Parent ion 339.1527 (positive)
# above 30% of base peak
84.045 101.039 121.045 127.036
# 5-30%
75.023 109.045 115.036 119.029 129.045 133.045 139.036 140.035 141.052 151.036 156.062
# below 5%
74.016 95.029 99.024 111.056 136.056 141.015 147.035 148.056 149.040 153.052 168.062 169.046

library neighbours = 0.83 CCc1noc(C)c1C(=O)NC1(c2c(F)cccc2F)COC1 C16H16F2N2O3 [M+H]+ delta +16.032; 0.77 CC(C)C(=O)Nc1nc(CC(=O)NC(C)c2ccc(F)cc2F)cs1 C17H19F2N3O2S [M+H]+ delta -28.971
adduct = [M+H]+
formula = C17H20F2N2O3
rdbe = 8
groups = amide; lactam; benzene ring; aryl fluoride
smiles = CC(C)N1C(=O)CCC1C(=O)NC1(c2c(F)cccc2F)COC1
instrument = Bruker timsTOF Pro 2
collision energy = 60 eV
ccs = 177.1
